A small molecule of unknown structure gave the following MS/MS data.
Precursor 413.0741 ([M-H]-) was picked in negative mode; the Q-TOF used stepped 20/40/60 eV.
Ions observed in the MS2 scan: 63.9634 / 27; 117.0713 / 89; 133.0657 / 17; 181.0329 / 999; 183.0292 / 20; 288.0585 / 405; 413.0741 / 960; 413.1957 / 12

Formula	C21H19ClN2O3S
Groups	aniline nitrogen, sulfonamide, benzene ring, pyridine, aryl chloride
Smiles	O=c1ccc(NS(=O)(=O)c2ccc3c(c2)CCC3)cn1Cc1ccccc1Cl
